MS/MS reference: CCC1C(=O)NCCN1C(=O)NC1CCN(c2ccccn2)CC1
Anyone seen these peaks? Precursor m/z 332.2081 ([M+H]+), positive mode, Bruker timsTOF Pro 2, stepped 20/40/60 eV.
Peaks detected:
  332.2086,15 C17H26N5O2+
  204.1139,100 C11H14N3O+
  161.1078,10 C10H13N2+
  133.0767,10 C8H9N2+
  127.0870,4 C6H11N2O+
  107.0609,22 C6H7N2+
  78.0347,3 C5H4N+
CCS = 169.7
